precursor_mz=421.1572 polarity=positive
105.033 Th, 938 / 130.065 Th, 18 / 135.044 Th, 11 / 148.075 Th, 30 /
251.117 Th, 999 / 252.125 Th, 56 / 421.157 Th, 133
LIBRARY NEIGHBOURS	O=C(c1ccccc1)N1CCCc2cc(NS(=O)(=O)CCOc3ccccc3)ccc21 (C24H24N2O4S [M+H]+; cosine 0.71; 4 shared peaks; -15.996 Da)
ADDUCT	[M+H]+
FORMULA	C24H24N2O3S
FRAGMENTS	252.125 C16H16N2O+; 251.117 C16H15N2O+; 105.033 C7H5O+
DIAGNOSTIC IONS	105.033 = benzoyl
GROUPS	amide; aniline nitrogen; sulfonamide; benzene ring
SMILES	Cc1ccc(C)c(S(=O)(=O)Nc2ccc3c(c2)CCCN3C(=O)c2ccccc2)c1
NAME	N-(1-benzoyl-1,2,3,4-tetrahydroquinolin-6-yl)-2,5-dimethylbenzene-1-sulfonamide
INSTRUMENT	Orbitrap ID-X
COLLISION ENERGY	NCE 30%
